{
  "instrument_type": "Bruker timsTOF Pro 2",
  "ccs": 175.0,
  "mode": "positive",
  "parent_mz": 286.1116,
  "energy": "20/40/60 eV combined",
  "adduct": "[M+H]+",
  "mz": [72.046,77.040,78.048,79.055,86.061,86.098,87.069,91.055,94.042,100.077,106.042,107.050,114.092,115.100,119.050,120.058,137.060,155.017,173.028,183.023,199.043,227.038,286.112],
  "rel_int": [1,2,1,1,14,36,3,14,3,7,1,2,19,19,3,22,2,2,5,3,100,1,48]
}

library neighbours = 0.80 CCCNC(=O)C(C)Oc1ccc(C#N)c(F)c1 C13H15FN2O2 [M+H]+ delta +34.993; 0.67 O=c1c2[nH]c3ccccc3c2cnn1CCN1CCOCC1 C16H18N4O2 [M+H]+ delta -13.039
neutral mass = 285.1035
candidate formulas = C14H15N5S (-1.7 ppm), C13H19NO4S (+3.0 ppm), C14H12FN5O (+6.1 ppm), C7H20N5O3PS (+6.6 ppm); 25 CHNOPSFCl formulas within 10 ppm
formula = C13H19NO4S
fragments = 199.043 C9H11O3S+, 120.058 C8H8O+, 115.100 C6H13NO+, 114.092 C6H12NO+, 86.098 C5H12N+
groups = amide; sulfone; benzene ring
name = 2-(4-methanesulfonylphenoxy)-N-propylpropanamide
smiles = CCCNC(=O)C(C)Oc1ccc(S(C)(=O)=O)cc1
